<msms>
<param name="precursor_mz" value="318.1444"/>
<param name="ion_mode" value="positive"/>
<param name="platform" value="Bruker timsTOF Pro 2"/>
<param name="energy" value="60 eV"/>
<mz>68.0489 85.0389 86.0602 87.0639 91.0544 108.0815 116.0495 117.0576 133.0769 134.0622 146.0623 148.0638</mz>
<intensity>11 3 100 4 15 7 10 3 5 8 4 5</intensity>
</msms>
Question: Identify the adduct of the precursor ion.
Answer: [M+H]+
Question: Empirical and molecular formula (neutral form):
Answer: C16H19N3O4
Question: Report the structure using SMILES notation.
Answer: CC(=O)N1CC(O)CC1c1nc(COc2ccccc2C)no1
